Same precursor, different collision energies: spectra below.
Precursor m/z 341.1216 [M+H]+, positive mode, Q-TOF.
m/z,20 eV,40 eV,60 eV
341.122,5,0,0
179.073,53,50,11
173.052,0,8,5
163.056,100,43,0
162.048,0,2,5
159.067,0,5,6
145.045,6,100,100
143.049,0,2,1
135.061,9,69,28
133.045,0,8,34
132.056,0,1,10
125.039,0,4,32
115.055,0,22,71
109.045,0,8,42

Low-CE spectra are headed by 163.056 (C10H8FO+); high-CE spectra are headed by 145.045 (C10H6F+).
{"formula": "C18H14F2N4O", "name": "(1R,2R)-N-[3-fluoro-2-(1H-1,2,4-triazol-3-yl)phenyl]-2-(4-fluorophenyl)cyclopropane-1-carboxamide", "smiles": "C(=O)(Nc1cccc(F)c1-c1nc[nH]n1)C1CC1c1ccc(F)cc1"}
